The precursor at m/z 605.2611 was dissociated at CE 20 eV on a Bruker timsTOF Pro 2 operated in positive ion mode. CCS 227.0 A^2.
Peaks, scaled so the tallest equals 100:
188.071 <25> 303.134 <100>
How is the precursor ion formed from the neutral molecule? [2M+H]+. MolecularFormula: C16H18N2O4. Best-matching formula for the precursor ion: C32H37N4O8+. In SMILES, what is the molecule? CC(=O)N1CCc2cc(C(=O)N(CC(=O)O)C3CC3)ccc21. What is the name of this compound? 2-[1-(1-acetyl-2,3-dihydro-1H-indol-5-yl)-N-cyclopropylformamido]acetic acid.
